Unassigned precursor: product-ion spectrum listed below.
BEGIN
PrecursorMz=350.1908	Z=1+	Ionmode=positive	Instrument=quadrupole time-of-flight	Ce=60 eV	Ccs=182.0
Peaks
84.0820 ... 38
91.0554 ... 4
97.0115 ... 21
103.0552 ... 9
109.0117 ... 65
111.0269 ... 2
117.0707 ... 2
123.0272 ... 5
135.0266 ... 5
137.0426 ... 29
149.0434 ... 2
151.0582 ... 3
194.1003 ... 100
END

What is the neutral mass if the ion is [M+H]+? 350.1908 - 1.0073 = 349.1835 Da.
Accurate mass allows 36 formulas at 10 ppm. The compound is C18H27N3O2S (+3.2 ppm, 7 rings plus double bonds).
Assigned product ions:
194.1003 C11H16NS+, loss of C7H12N2O2
137.0426 C8H9S+, loss of C10H19N3O2
135.0266 C8H7S+, loss of C10H21N3O2
123.0272 C7H7S+, loss of C11H21N3O2
109.0117 C6H5S+, loss of C12H23N3O2
97.0115 C5H5S+, loss of C13H23N3O2
84.0820 C5H10N+, loss of C13H18N2O2S; tetrahydropyridinium (piperidine type)
Observed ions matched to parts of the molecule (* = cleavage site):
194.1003 *C(C)N1CCC(c2ccsc2)CC1
97.0115 *C(*)c1ccsc1
84.0820 *C1CCN(*)CC1
This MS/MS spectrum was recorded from CC(=O)N1CCN(C(=O)C(C)N2CCC(c3ccsc3)CC2)CC1, which has the formula C18H27N3O2S.
